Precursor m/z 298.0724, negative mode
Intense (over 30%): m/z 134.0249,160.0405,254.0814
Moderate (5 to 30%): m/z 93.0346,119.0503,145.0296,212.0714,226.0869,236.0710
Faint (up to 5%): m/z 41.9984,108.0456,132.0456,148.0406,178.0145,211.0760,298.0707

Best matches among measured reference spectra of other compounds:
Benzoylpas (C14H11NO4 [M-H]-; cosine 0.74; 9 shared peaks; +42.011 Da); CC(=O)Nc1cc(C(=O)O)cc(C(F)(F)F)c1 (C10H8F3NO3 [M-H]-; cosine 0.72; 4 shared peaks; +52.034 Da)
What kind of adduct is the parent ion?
[M-H]-
Candidate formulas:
C7H15F2N7S2 (-0.6 ppm), C16H13NO5 (+1.0 ppm), C11H14ClN5O3 (+3.9 ppm); 19 CHNOPSFCl formulas within 5 ppm
Based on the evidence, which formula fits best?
C16H13NO5
Any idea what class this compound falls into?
Hydroxycinnamic acids and derivatives
Biosynthetic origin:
Alkaloids / Anthranilic acid alkaloids
Known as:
Avenanthramide A
Output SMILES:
O=C(C=Cc1ccc(O)cc1)Nc1ccc(O)cc1C(=O)O
Where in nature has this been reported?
Avena sativa
MS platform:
Orbitrap ID-X
CE:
NCE 30
